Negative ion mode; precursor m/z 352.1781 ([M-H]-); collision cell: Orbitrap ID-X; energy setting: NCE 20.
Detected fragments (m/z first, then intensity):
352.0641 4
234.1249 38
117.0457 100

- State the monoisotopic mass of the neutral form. 353.1852
- Formula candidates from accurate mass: C19H23N5O2 (+0.6 ppm), C15H28FNO7 (+1.1 ppm), C19H31NOS2 (+1.9 ppm); 18 CHNOPSFCl formulas within 5 ppm
- Deduce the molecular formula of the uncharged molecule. C19H23N5O2
- If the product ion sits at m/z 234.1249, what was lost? C7H6N2
- SMILES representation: O=C(CCn1ccc2cccnc21)NC1CC(Cn2cccn2)CC1O
